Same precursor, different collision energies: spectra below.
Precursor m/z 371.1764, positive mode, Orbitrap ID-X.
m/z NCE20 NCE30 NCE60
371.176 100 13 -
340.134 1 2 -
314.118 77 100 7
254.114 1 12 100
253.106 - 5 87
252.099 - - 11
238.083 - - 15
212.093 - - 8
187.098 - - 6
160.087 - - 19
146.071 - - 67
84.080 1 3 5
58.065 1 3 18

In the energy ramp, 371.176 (C17H23N8S+) starts as the base peak and 254.114 (C12H12N7+) ends as it.
1. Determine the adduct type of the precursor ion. [M+H]+
2. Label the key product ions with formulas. 314.118 C14H16N7S+; 254.114 C12H12N7+; 252.099 C12H10N7+; 238.083 C11H8N7+; 160.087 C9H10N3+; 146.071 C8H8N3+; 58.065 C3H8N+
3. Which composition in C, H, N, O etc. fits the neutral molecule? C17H22N8S
4. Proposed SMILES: CCSc1nc2ncc(-c3ccnc(N4CCN(C)CC4)n3)c(C)n2n1
